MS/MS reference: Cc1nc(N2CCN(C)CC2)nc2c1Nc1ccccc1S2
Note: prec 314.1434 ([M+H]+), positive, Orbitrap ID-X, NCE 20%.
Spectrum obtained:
s (30-100%): 257.0857,314.1436 | m (5-30%): 79.0212,135.0805 | w (0-5%): 84.0808
